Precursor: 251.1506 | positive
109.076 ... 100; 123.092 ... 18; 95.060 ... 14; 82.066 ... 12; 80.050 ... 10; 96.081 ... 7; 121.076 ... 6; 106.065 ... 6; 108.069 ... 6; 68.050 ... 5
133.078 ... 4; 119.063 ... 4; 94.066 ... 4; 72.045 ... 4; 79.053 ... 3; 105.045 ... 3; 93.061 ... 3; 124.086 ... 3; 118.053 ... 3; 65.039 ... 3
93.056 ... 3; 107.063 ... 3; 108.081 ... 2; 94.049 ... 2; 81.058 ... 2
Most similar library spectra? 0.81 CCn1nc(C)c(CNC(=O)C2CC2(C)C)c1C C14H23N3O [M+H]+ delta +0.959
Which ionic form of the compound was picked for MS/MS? [M+H]+
Formulas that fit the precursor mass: C12H18N4O2 (+1.4 ppm), C12H26OS2 (+3.3 ppm), C7H19ClN8 (+4.8 ppm), C10H23N2O3P (-5.2 ppm), C11H22O6 (+6.7 ppm); 7 CHNOPSFCl formulas within 10 ppm
Molecular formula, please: C12H18N4O2
Assign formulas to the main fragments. 123.092 C7H11N2+, 109.076 C6H9N2+, 95.060 C5H7N2+
Loss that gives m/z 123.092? C5H8N2O2
Does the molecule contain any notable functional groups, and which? amide, alcohol, secondary amine, pyrazole
Structure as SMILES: Cn1ncc2c1CCCN(C(=O)C1(O)CNC1)C2
Which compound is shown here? 3-{1-methyl-1H,4H,5H,6H,7H,8H-pyrazolo[4,3-c]azepine-5-carbonyl}azetidin-3-ol
Instrument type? Bruker timsTOF Pro 2
Which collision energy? 60 eV
CCS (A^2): 152.8
